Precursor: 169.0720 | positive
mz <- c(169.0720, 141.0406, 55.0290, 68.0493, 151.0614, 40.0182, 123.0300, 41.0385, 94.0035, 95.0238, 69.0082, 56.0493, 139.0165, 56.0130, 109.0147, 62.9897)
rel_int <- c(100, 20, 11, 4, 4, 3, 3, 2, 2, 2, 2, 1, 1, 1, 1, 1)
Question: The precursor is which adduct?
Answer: [M+H]+
Question: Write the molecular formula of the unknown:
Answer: C6H8N4O2
Question: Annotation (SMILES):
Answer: O=C(O)C1=NC2=NCCCN2N1
Question: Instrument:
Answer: Orbitrap ID-X, MSn scans merged into one pseudo-MS2
Question: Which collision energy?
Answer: stepped or merged NCE 15/20/40/60
